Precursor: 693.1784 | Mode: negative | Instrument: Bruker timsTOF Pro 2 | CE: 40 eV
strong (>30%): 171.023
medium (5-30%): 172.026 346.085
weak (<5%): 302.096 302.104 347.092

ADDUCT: [2M-H]-
NEUTRAL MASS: 347.0940
FORMULA: C16H17N3O4S
FRAGMENTS: 171.023 C6H7N2O2S-
GROUPS: carboxylic acid, aniline nitrogen, sulfonamide, benzene ring, imidazole
SMILES: C1CCn2c(S(=O)(=O)N3CCC(C(=O)O)c4ccccc43)cnc21
